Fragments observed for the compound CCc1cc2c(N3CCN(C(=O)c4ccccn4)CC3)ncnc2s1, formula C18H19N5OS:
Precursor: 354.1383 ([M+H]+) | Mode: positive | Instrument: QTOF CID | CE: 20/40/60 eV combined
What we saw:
78.0342:429 [C5H4N+]
105.0456:92 [C6H5N2+]
106.0297:114 [C6H4NO+]
145.0770:59 [C9H9N2+]
149.0718:189 [C8H9N2O+]
163.0335:32 [C8H7N2S+]
175.0872:96 [C10H11N2O+]
191.0517:106
206.0755:294 [C10H12N3S+]
354.1392:999 [C18H20N5OS+]
